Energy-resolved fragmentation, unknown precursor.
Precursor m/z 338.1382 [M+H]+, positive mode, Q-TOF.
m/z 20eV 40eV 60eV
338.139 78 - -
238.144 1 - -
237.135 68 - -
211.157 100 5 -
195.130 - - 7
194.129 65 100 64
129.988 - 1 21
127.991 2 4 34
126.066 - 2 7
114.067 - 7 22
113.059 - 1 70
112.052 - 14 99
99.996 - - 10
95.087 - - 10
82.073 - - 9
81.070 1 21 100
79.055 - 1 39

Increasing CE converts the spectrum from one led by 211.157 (C10H19N4O+) to one led by 81.070 (C6H9+).
Question: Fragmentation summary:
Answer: 237.135 C11H17N4O2+, 211.157 C10H19N4O+, 194.129 C10H16N3O+, 127.991 C5H3ClNO+, 114.067 C4H8N3O+, 112.052 C4H6N3O+, 81.070 C6H9+, 79.055 C6H7+
Question: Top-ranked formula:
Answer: C15H20ClN5O2
Question: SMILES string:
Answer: Cn1c(CC2CCCCC2NC(=O)c2cc(Cl)c[nH]2)n[nH]c1=O
